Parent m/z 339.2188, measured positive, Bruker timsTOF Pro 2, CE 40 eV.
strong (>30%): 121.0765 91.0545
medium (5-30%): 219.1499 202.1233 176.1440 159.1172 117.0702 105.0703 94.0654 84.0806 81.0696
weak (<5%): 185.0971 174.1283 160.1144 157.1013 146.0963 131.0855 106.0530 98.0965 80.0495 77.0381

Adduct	[M+H]+
Fragments	219.1499 C13H19N2O+; 202.1233 C13H16NO+; 176.1440 C12H18N+; 121.0765 C7H9N2+; 117.0702 C9H9+; 105.0703 C8H9+; 91.0545 C7H7+; 81.0696 C6H9+
Formula	C20H26N4O
Smiles	C(=O)(NC1CCCc2cn[nH]c21)N1CCCC(C)(c2ccccc2)C1
Name	3-methyl-3-phenyl-N-(4,5,6,7-tetrahydro-1H-indazol-7-yl)piperidine-1-carboxamide
